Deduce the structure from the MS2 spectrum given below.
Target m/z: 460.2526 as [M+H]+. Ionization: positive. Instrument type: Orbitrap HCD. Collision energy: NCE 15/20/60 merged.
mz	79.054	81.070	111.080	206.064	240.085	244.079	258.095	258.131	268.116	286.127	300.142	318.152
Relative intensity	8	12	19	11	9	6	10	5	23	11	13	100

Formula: C26H37NO4S
Smiles: COC1CCC(N(C(=O)C2CCC(C)CC2)c2cc(C3=CCCCC3)sc2C(=O)O)CC1
